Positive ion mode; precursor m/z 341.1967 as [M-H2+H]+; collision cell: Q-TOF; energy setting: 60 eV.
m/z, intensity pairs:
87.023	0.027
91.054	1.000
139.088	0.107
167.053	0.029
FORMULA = C19H26N4O2
FRAGMENTS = 139.088 C7H11N2O+; 91.054 C7H7+
SMILES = CCN(C(=O)NCc1cc(C)no1)C1CCN(Cc2ccccc2)C1
